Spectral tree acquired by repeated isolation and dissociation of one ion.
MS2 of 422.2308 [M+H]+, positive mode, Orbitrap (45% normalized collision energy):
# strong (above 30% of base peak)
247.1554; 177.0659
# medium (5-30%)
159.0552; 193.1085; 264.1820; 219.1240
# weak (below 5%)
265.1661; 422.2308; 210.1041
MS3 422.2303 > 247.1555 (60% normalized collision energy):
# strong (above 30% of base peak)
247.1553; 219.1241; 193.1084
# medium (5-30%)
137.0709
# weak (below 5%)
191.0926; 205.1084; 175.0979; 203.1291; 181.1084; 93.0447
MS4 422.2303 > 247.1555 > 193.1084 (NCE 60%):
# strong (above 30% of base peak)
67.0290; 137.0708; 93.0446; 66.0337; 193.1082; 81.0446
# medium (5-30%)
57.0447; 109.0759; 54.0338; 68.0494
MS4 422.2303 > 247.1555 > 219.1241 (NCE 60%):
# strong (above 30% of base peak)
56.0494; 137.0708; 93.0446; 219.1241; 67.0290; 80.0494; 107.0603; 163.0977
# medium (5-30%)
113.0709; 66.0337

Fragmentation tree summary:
C22H28N7O2+ -(C9H9N3O)-> C13H19N4O+ -(C4H6)-> C9H13N4O+
C22H28N7O2+ -(C9H9N3O)-> C13H19N4O+ -(C2H4)-> C11H15N4O+
Q: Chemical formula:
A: C22H27N7O2
Q: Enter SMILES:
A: Cc1nc2c(C(=O)NC3CCCN(c4cc(N5CCOCC5)ncn4)C3)cccc2[nH]1
